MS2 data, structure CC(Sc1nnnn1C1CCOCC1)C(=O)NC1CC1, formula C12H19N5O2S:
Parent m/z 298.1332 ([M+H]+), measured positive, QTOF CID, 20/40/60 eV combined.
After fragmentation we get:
84.081 48 C5H10N+
85.065 206 C5H9O+
86.007 31 C3H4NS+
88.022 22 C3H6NS+
101.018 27
116.053 213 C5H10NS+
129.023 214 C3H5N4S+
144.048 337 C6H10NOS+
157.019 397 C4H5N4OS+
171.059 24
213.081 631 C8H13N4OS+
214.079 185 C7H12N5OS+
241.076 999 C9H13N4O2S+
298.134 394 C12H20N5O2S+
